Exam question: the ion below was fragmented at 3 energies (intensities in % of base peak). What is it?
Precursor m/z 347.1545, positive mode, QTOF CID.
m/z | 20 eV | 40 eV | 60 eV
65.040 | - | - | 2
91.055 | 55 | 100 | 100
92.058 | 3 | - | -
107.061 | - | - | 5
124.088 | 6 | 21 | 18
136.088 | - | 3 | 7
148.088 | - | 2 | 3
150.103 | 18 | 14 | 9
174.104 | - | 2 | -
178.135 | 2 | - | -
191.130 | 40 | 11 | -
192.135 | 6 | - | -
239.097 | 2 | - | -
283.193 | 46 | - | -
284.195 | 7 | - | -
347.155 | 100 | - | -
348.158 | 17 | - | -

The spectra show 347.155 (C17H23N4O2S+) as the strongest signal at low energy, with 91.055 (C7H7+) taking its place at high energy.
{"adduct": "[M+H]+", "formula": "C17H22N4O2S", "smiles": "Cc1cnc(N2CCN(S(=O)(=O)Cc3ccccc3)CC2)nc1C", "name": "4,5-dimethyl-2-(4-phenylmethanesulfonylpiperazin-1-yl)pyrimidine"}
